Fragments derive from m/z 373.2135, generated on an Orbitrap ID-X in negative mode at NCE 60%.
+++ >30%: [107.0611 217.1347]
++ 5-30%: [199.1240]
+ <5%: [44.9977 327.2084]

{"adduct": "[M+HCOO]-", "neutral_mass": "328.2151", "precursor_ion": "C21H29N2O4-", "fragments": "327.2084 C20H27N2O2-, 217.1347 C13H17N2O-, 199.1240 C13H15N2-, 107.0611 C6H7N2-", "neutral_losses": "CH2O2 (formic acid from the adduct) to 327.2084", "formula": "C20H28N2O2", "rdbe": "8", "groups": "amide, benzene ring", "smiles": "O=C(Nc1ccccc1NC(=O)C1CCCCC1)C1CCCCC1"}
